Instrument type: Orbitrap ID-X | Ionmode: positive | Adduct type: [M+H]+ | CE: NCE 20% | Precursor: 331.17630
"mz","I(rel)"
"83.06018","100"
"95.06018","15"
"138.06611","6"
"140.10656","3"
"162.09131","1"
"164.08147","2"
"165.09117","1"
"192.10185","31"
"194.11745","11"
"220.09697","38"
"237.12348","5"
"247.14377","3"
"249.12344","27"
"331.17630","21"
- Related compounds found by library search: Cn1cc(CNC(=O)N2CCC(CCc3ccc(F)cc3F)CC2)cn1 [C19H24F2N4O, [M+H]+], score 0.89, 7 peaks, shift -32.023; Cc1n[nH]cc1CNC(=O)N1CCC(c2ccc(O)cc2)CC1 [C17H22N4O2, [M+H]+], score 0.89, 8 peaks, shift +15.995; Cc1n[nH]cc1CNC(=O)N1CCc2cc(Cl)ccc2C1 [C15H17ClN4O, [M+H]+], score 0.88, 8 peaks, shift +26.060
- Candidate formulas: C17H22N4O3 (-0.5 ppm), C9H24ClFN8O2 (-1.4 ppm), C13H26F3N2O2P (+1.9 ppm), C11H28Cl2N6O (-3.5 ppm); 21 CHNOPSFCl formulas within 5 ppm
- Best-fit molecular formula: C17H22N4O3
- MS2 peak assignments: 220.09697 C12H14NO3+, 192.10185 C11H14NO2+, 83.06018 C4H7N2+
- rdbe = 9
- Top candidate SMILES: COc1cc2c(cc1OC)CN(C(=O)NCc1cn[nH]c1C)CC2
